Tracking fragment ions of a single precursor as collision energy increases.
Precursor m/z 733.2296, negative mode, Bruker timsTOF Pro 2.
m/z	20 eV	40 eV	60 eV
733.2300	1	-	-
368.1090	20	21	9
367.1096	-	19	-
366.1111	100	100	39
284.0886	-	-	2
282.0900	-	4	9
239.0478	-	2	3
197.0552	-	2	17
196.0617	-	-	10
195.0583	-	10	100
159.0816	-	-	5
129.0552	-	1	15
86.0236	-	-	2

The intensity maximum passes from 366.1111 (C18H21ClNO5-) at low energy to 195.0583 (C11H12ClO-) at high energy.
Selected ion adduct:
[2M-H]-
What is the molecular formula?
C18H22ClNO5
Enter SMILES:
O=C(O)CC1CN(C(=O)C2(c3ccc(Cl)cc3)CCOCC2)CCO1
